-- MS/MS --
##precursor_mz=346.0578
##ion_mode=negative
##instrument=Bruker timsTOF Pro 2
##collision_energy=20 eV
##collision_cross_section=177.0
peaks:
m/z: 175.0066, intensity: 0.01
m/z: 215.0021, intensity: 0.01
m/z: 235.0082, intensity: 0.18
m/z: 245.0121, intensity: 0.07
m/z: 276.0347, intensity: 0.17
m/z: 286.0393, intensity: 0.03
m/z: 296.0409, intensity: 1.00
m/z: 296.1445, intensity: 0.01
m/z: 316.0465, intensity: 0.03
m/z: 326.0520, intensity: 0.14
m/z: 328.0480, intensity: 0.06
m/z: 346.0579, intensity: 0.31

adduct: [M-H]-
neutral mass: 347.0648
candidate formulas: C14H13ClF3N3O2 (+0.7 ppm), C12H10ClN9O2 (+1.4 ppm), C11H14ClF4N3O3 (-2.6 ppm), C10H11F6N5S (+3.3 ppm), C12H12F3N5O2S (-3.8 ppm); 97 CHNOPSFCl formulas within 10 ppm
formula: C14H13ClF3N3O2
neutral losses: FH (hydrogen fluoride) to 326.0520
smiles: Cc1nn(-c2ccc(Cl)cc2)cc1C(=O)NC(CO)C(F)(F)F
